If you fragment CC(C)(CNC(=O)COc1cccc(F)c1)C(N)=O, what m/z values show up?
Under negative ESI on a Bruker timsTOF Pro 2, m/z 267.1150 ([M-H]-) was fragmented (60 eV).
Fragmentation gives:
74.025;5
87.045;11
90.035;4
91.019;33
110.041;3
111.026;100
CCS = 161.8
